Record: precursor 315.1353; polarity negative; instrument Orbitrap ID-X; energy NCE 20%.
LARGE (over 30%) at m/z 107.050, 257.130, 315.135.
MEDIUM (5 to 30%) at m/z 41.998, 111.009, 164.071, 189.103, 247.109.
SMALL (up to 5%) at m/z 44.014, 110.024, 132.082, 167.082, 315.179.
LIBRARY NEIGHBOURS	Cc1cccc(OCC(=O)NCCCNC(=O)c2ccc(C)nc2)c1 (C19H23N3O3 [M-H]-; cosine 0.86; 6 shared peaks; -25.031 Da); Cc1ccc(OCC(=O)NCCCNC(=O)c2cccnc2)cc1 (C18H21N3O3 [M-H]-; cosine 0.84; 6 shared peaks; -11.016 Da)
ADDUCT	[M-H]-
CANDIDATE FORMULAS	C17H20N2O4 (+0.9 ppm), C10H26ClN4O3P (-1.7 ppm), C11H26Cl2N4O2 (-2.2 ppm), C12H20F4N2O3 (+5.0 ppm); 23 CHNOPSFCl formulas within 5 ppm
FORMULA	C17H20N2O4
FRAGMENTS	257.130 C15H17N2O2-, 247.109 C13H15N2O3-, 164.071 C9H10NO2-, 107.050 C7H7O-, 41.998 CNO-
SMILES	Cc1ccccc1OCC(=O)NCCCNC(=O)c1ccco1
NAME	N-(3-{[2-(2-methylphenoxy)acetyl]amino}propyl)-2-furamide
